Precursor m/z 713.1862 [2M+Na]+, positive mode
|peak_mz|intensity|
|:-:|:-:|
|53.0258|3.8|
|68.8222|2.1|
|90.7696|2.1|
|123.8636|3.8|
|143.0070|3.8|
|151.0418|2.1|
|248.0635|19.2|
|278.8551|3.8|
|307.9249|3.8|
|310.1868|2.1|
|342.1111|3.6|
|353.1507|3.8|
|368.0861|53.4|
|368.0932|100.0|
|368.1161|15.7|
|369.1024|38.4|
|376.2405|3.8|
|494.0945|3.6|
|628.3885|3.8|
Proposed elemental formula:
C16H16ClN5O2
Annotate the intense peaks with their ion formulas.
53.0258 C3H3N+
Which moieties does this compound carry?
amide, nitrile, pyridine, pyrrolidine, pyrazole, aryl chloride
Suggested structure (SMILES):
C1CN(C(=O)c2nn(C)c(C)c2Cl)CC1Oc1ccc(C#N)cn1
Instrument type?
Bruker timsTOF Pro 2
CE:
60 eV
CCS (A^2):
265.6
